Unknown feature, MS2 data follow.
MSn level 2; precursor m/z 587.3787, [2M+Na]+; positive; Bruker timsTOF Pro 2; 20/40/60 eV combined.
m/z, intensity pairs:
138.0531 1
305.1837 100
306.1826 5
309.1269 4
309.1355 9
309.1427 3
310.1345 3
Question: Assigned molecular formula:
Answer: C15H26N2O3
Question: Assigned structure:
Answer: CC(C)CN1CC(C(=O)N2CCCC(O)C2C)CC1=O
